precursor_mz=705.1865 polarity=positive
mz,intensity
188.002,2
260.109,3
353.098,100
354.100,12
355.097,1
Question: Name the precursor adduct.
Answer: [2M+H]+
Question: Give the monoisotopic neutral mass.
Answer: 352.0893
Question: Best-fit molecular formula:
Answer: C16H17FN2O4S
Question: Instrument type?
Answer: Bruker timsTOF Pro 2
Question: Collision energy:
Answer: 20 eV
Question: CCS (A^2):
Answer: 246.6
